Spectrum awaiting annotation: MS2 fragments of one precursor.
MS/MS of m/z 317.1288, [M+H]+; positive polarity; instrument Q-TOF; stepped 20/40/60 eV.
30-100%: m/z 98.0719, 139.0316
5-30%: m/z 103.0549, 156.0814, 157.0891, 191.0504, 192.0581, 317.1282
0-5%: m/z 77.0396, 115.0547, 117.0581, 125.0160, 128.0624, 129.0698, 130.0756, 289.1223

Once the [M+H]+ adduct is accounted for, M = 317.1288 - 1.0073 = 316.1215 Da.
10 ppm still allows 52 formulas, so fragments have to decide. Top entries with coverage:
C12H18ClFN6O +0.2 ppm, 95%
C11H18FN6O2P +0.7 ppm, 99%
C10H14F2N8O2 +2.4 ppm, 99%
C15H17ClN6 +3.8 ppm, 97%
Fragment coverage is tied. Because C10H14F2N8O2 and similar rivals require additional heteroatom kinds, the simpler C15H17ClN6 is chosen (+3.8 ppm; RDBE 10).
Fragment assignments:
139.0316 C8H8Cl+, loss of C7H10N6
125.0160 C7H6Cl+, loss of C8H12N6; chlorobenzyl
103.0549 C8H7+, loss of C7H11ClN6
98.0719 C4H8N3+, loss of C11H10ClN3
77.0396 C6H5+, loss of C9H13ClN6; phenyl
Structural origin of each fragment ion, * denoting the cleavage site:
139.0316 *Cc1ccc(Cl)cc1C
125.0160 *c1ccc(Cl)cc1C
103.0549 *Cc1ccc(*)cc1C
98.0719 *n1nc(C)nc1C
We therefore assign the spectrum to Cc1nc(C)n(Cc2cn(Cc3ccc(Cl)cc3C)nn2)n1, a compound of formula C15H17ClN6.
